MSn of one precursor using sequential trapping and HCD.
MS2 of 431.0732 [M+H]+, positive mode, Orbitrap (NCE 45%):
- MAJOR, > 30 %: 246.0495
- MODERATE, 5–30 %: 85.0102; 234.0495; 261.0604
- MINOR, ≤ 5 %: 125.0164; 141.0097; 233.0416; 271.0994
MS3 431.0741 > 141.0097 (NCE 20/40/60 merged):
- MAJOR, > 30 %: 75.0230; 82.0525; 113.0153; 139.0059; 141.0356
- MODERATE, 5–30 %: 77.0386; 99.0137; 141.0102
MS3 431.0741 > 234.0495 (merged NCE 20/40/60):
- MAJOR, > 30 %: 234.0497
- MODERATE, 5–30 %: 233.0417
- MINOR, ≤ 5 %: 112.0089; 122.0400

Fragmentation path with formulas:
C20H17ClFN4O2S+ -(C9H8ClNO2)-> C11H9FN3S+
1. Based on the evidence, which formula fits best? C20H16ClFN4O2S
2. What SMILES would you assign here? O=C(COc1ccc(Cl)cc1)NCCc1csc2nc(-c3ccc(F)cc3)nn12
